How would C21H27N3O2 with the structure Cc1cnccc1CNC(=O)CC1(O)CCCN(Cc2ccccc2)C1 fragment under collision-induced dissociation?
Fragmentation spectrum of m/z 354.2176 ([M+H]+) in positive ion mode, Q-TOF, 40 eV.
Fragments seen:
91.0547/100%(C7H7+) 96.0815/3%(C6H10N+) 106.0656/2%(C7H8N+) 139.0879/2%(C7H11N2O+) 186.1283/49%(C13H16N+) 214.1238/2%(C14H16NO+) 217.1342/3%(C13H17N2O+) 336.2078/11%(C21H26N3O+)
